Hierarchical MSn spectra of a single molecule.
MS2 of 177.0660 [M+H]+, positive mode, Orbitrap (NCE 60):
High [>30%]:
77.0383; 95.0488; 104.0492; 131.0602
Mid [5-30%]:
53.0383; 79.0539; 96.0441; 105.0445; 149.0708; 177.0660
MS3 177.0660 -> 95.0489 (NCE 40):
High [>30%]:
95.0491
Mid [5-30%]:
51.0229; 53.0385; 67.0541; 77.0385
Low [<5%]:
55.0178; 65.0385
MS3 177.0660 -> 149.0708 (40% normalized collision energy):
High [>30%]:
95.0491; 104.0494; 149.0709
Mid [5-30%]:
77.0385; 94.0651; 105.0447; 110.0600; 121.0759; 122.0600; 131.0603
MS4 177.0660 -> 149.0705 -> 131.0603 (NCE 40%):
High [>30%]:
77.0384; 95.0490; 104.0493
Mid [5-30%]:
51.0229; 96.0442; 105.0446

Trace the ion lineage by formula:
C9H9N2O2+ -(CO)-> C8H9N2O+ -(H2O)-> C8H7N2+
1. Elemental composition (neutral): C9H8N2O2
2. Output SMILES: c1cc(C)cc2nc(C(=O)O)cn12
